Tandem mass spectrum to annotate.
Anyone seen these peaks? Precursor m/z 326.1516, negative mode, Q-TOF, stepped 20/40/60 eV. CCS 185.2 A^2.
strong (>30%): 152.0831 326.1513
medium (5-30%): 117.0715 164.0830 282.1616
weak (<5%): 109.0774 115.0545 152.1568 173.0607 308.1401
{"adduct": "[M-H]-", "formula": "C18H21N3O3", "smiles": "CCCc1cc(C(=O)N2CC(C(=O)O)C(c3ccccc3)C2)[nH]n1"}
